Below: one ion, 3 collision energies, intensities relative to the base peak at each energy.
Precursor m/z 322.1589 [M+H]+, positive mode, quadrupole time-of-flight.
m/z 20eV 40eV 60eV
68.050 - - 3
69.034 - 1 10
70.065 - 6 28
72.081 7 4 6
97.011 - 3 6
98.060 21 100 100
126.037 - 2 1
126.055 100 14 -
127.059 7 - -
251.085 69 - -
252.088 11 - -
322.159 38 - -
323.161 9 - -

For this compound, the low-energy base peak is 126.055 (C6H8NO2+) and the high-energy base peak is 98.060 (C5H8NO+).
formula	C16H23N3O2S
smiles	O=C(CN1CCCC1=O)NCC(c1cccs1)N1CCCC1
